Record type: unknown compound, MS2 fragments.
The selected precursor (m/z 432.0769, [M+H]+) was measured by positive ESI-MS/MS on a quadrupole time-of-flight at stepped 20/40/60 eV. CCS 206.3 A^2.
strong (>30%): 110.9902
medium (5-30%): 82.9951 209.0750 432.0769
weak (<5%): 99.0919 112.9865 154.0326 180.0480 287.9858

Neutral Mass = 431.0682
Precursor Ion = C18H18ClF3N3O2S+
Fragments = 110.9902 C5H3OS+; 99.0919 C5H11N2+; 82.9951 C4H3S+
Formula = C18H17ClF3N3O2S
Rdbe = 10
Groups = amide; tertiary amine; benzene ring; piperazine; thiophene; trifluoromethyl; aryl chloride
Smiles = O=C(CN1CCN(C(=O)c2ccsc2)CC1)Nc1cc(C(F)(F)F)ccc1Cl
Name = N-[2-chloro-5-(trifluoromethyl)phenyl]-2-[4-(thiophene-3-carbonyl)piperazin-1-yl]acetamide
